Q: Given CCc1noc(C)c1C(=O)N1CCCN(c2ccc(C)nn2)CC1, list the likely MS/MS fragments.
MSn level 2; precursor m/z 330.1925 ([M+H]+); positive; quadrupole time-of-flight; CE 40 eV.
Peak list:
strong (>30%): 68.013 96.045 138.055 150.103 193.146
medium (5-30%): 82.029 122.072 136.087 148.087 176.119 191.092 195.114 219.123 330.191
weak (<5%): 95.059
CCS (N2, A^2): 172.7
